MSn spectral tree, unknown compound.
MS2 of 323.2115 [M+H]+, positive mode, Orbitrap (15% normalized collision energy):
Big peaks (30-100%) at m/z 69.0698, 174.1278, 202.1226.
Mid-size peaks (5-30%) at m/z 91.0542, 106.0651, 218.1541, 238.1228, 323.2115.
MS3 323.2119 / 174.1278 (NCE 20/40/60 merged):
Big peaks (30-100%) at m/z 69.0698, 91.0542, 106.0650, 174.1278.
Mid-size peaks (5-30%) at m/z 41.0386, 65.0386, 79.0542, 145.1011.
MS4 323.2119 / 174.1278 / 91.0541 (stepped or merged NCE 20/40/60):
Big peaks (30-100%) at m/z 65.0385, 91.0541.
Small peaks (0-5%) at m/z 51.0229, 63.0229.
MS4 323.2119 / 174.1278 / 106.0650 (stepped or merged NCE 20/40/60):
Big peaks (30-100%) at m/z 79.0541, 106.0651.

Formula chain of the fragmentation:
C21H27N2O+, minus C9H11NO gives C12H16N+, minus C5H9N gives C7H7+
C21H27N2O+, minus C9H11NO gives C12H16N+, minus C5H8 gives C7H8N+
From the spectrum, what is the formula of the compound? C21H26N2O. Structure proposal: N(Cc1ccccc1)(C(=O)CC(N)c1ccccc1)C(C)C1CC1.
